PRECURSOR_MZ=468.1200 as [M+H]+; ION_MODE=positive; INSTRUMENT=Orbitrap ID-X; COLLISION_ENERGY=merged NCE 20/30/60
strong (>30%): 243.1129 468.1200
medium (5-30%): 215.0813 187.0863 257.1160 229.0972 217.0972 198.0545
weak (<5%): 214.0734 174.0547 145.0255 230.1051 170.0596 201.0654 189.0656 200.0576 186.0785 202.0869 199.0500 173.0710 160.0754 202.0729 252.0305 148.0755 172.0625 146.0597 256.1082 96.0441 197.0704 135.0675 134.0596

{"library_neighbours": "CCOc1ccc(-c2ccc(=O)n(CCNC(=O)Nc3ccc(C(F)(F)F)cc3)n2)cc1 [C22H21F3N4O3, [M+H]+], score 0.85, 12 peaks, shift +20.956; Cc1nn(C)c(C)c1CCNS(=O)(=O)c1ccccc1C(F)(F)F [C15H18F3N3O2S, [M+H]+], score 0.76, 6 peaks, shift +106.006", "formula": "C21H20F3N3O4S", "smiles": "CCOc1ccc(-c2ccc(=O)n(CCNS(=O)(=O)c3ccccc3C(F)(F)F)n2)cc1"}
